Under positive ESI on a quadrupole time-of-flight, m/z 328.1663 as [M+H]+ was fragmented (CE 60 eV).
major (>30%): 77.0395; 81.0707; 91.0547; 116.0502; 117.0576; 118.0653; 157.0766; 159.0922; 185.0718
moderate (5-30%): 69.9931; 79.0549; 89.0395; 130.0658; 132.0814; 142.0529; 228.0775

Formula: C18H21N3O3
Smiles: Cn1nc(-c2ccccc2)cc1C(=O)NC1CCCCC1C(=O)O
